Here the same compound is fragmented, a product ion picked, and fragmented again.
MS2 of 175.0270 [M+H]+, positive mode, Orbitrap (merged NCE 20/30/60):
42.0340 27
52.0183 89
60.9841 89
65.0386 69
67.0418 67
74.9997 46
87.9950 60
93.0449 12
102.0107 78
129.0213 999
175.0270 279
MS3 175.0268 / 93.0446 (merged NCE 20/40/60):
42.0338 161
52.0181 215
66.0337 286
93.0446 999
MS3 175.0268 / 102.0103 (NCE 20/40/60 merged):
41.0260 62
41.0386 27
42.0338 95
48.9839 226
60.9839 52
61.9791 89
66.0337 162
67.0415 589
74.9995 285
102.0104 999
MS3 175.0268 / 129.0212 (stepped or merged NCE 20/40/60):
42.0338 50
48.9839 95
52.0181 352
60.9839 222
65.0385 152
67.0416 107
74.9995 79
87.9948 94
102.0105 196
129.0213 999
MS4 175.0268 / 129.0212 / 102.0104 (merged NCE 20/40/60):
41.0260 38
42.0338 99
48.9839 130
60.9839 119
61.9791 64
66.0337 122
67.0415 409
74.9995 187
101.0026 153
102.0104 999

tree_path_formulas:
C6H8ClN2O2+, minus CH3ClO2 gives C5H5N2+
C6H8ClN2O2+, minus CH2O2 gives C5H6ClN2+, minus CHN gives C4H5ClN+
FORMULA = C6H7ClN2O2
SMILES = Cc1c(Cl)cnn1CC(=O)O
